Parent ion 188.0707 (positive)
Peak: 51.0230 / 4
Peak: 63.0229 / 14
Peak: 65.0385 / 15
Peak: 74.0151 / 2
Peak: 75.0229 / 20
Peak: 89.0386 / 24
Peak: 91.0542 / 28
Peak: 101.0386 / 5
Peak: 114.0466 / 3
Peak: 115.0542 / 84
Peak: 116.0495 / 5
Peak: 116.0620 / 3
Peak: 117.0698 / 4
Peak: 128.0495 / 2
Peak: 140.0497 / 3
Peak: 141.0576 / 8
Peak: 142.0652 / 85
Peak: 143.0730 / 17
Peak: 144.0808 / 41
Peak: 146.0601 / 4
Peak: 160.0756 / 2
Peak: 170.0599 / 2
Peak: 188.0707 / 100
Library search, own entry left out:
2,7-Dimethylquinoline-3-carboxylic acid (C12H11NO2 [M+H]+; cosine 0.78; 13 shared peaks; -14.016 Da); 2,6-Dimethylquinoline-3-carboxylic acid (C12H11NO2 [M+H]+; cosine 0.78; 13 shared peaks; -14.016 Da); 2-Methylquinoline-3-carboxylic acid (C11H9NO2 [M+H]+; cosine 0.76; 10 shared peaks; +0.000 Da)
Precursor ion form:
[M+H]+
Neutral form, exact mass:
187.0633
Formulas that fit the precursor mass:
C11H9NO2 (+0.5 ppm), C6H12F3NS (-4.4 ppm)
What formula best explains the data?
C11H9NO2
Can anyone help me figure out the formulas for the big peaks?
144.0808 C10H10N+; 143.0730 C10H9N+; 142.0652 C10H8N+
Losses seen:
CO2 (carbon dioxide) to 144.0808, CH2O2 (formic acid (or H2O + CO)) to 142.0652
Q: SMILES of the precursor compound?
Cc1cc2cccc(C(=O)O)c2cn1
Any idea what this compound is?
3-Methylisoquinoline-8-carboxylic acid
MS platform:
Orbitrap ID-X, MSn scans merged into one pseudo-MS2
Which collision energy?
merged NCE 20/40/60
